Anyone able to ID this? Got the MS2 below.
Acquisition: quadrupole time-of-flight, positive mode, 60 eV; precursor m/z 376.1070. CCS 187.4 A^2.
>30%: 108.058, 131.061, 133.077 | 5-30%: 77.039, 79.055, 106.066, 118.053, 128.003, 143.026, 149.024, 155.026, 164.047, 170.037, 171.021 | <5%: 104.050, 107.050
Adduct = [M+H]+
Formula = C18H18ClN3O4
Smiles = COc1ccc(C(NC(=O)C2CCc3ncncc3C2)C(=O)O)cc1Cl
